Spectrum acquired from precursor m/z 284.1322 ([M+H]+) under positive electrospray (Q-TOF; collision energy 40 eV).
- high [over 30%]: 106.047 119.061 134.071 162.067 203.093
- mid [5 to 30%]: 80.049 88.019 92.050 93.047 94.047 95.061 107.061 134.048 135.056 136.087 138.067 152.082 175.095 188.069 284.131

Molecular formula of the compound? C12H15F2N5O. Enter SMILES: Cc1nn(C)c(-n2ccnc2C)c1C(=O)NCC(F)F. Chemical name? N-(2,2-difluoroethyl)-1,3-dimethyl-5-(2-methyl-1H-imidazol-1-yl)-1H-pyrazole-4-carboxamide.
